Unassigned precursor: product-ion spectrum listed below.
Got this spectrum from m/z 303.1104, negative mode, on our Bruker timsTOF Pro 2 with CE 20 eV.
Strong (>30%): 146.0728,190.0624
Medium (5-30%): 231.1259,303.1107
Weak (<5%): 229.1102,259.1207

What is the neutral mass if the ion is [M-H]-? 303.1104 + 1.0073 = 304.1177 Da.
41 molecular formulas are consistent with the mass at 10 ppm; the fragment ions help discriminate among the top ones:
C7H22ClN6O3P -0.9 ppm, 100%
C14H16N4O4 +1.7 ppm, 100%
C12H21N2O5P -3.7 ppm, 100%
C13H21ClN2O4 -4.3 ppm, 100%
Tie-break: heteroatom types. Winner C14H16N4O4 (+1.7 ppm, RDBE 9); runner-up C12H21N2O5P needs more element kinds.
Annotated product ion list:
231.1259 C12H15N4O-, loss of C2O3
229.1102 C12H13N4O-, loss of C2H2O3
146.0728 C8H8N3-, loss of C6H7NO4
Output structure O=C(c1cc(C)nc2c1cnn2C)N1CCOCC1C(=O)O, formula C14H16N4O4.
